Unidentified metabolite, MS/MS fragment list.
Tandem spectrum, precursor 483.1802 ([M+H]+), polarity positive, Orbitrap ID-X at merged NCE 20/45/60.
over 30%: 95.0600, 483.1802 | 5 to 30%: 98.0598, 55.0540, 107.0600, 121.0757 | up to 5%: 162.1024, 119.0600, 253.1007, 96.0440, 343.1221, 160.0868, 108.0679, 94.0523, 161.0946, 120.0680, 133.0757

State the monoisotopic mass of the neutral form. 482.1736
What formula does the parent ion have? C23H27N6O4S+
What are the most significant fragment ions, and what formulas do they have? 98.0598 C5H8NO+, 95.0600 C5H7N2+, 55.0540 C4H7+
Identify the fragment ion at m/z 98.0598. C5H8NO+
What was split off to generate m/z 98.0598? C18H19N5O3S
Which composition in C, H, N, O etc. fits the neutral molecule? C23H26N6O4S
How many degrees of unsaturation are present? 14
Groups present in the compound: amide; sulfonamide; benzene ring; pyridine; piperazine; pyrrolidine
Enter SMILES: Cc1ccc(-c2noc(C(=O)N3CCCC3)n2)cc1S(=O)(=O)N1CCN(c2ccccn2)CC1
State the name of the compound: 1-{2-METHYL-5-[5-(PYRROLIDINE-1-CARBONYL)-1,2,4-OXADIAZOL-3-YL]BENZENESULFONYL}-4-(PYRIDIN-2-YL)PIPERAZINE
